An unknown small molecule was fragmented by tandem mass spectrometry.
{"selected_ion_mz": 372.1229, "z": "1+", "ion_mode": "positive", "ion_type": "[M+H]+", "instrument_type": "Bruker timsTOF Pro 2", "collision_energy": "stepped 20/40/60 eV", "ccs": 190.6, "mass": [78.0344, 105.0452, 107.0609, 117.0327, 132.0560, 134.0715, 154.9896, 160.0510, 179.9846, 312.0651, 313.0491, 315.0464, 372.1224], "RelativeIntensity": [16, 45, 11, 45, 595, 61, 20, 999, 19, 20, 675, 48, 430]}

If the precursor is [M+H]+, then M = 372.1229 - 1.0073 = 371.1156 Da.
Accurate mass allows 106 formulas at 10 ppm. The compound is C18H18ClN5O2 (+1.9 ppm, 12 rings plus double bonds).
Observed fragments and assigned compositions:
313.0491 C15H10ClN4O2+, loss of C3H9N
160.0510 C8H6N3O+, loss of C10H13ClN2O
134.0715 C7H8N3+, loss of C11H11ClN2O2
132.0560 C7H6N3+, loss of C11H13ClN2O2
Answer: C18H18ClN5O2, CCCNC(=O)c1ccc(NC(=O)c2cncc3ncn(C)c23)cc1Cl
